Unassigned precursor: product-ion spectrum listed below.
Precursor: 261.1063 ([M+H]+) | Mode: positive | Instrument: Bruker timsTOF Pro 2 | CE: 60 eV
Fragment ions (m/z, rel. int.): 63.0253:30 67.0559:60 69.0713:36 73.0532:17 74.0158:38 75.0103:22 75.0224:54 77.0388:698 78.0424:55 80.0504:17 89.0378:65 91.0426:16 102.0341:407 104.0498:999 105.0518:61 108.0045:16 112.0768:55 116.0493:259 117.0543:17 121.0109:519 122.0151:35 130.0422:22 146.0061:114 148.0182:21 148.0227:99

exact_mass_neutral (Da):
260.0983
Molecular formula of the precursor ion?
C14H17N2OS+
Propose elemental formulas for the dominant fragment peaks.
148.0227 C8H6NS+, 146.0061 C8H4NS+, 121.0109 C7H5S+, 112.0768 C6H10NO+, 104.0498 C7H6N+, 102.0341 C7H4N+, 77.0388 C6H5+, 67.0559 C5H7+
Fragment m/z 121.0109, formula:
C7H5S+
From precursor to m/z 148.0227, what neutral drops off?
C6H11NO
List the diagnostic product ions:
77.0388 = phenyl
Top-ranked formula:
C14H16N2OS
Double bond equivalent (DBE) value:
8
Substructures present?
amide; nitrile; thioether; benzene ring
Compound:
2-[(3-cyanophenyl)sulfanyl]-N-(cyclobutylmethyl)acetamide
Structure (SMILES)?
c1c(C#N)cccc1SCC(=O)NCC1CCC1
